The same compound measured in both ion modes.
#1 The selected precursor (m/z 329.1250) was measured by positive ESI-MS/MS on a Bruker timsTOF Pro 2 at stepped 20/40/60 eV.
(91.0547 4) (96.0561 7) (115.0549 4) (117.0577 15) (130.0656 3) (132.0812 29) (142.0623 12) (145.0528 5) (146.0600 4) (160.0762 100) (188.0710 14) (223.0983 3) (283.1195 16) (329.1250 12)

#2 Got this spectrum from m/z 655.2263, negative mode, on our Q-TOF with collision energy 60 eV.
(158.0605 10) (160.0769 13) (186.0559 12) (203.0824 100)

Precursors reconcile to 328.1177 from 329.1250 as [M+H]+, 328.1168 from 655.2263 as [2M-H]-.
Q: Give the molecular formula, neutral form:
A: C16H16N4O4
Q: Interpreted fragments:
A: from the [M+H]+ precursor, 283.1195 C15H15N4O2+, 188.0710 C11H10NO2+, 160.0762 C10H10NO+, 132.0812 C9H10N+, 117.0577 C8H7N+
Q: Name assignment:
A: 2-[3-(1-methyl-2-oxo-1,2,3,4-tetrahydroquinoline-4-amido)-1H-pyrazol-1-yl]acetic acid
Q: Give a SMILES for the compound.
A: CN1C(=O)CC(C(=O)Nc2ccn(CC(=O)O)n2)c2ccccc21
